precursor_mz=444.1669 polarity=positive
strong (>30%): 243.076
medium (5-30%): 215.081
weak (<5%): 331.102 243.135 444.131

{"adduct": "[M+H]+", "formula": "C24H21N5O4", "fragments": "243.076 C13H11N2O3+, 215.081 C12H11N2O2+", "smiles": "COc1ccccc1-c1ccc(=O)n(CC(=O)Nc2ccccc2-c2ccc(=O)n(C)n2)n1", "instrument": "Orbitrap ID-X", "collision_energy": "20% (normalized)"}
